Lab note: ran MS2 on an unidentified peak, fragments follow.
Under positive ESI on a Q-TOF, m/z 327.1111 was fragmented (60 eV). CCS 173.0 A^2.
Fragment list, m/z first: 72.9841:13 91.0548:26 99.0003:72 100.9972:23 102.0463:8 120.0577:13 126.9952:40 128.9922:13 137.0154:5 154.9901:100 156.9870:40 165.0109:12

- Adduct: [M+H]+
- Neutral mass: 326.1033
- Molecular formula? C15H19ClN2O4
- Ring/double-bond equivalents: 7
- Deduced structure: NC(=O)C1(O)CCCN(C(=O)c2ccc(Cl)cc2OCC)C1
- Chemical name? 1-(4-chloro-2-ethoxybenzoyl)-3-hydroxypiperidine-3-carboxamide
